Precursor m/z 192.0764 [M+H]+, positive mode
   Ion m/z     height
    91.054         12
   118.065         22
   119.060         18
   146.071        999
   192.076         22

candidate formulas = C9H9N3O2 (-1.8 ppm)
formula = C9H9N3O2
groups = carboxylic acid, pyridine, pyrazole
smiles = Cc1cnc2c(cnn2CC(=O)O)c1
instrument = Orbitrap ID-X
collision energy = NCE 30
